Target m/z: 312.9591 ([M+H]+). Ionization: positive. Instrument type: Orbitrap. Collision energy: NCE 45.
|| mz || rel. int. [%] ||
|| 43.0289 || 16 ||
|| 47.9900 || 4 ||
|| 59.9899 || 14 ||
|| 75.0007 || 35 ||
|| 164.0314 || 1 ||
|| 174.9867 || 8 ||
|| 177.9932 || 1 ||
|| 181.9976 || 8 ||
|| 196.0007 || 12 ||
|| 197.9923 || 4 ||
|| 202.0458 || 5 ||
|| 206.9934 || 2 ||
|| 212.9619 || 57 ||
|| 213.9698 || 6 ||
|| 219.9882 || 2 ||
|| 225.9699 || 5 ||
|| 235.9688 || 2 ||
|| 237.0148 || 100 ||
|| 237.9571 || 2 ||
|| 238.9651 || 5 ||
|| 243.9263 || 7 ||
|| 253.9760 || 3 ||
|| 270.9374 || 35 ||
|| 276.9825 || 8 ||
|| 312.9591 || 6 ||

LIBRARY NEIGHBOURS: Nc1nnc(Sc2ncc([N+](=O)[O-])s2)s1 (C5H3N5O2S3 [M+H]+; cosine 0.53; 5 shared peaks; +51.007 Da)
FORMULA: C8H4ClF3N4S2
FRAGMENTS: 276.9825 C8H4F3N4S2+, 213.9698 C6H4ClF3NS+, 212.9619 C6H3ClF3NS+, 181.9976 C6H4ClF3N+
NAME: 5-{[3-chloro-5-(trifluoromethyl)-2-pyridinyl]sulfanyl}-1,3,4-thiadiazol-2-amine
SMILES: Nc1nnc(Sc2ncc(C(F)(F)F)cc2Cl)s1
